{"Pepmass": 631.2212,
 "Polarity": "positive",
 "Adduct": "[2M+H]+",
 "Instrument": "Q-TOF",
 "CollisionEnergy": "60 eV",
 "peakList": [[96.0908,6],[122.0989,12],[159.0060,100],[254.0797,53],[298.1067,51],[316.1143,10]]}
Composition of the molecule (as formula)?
C15H16F3NO3
Give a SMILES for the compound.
O=C(O)CC1CCCN(C(=O)c2cc(F)c(F)c(F)c2)CC1
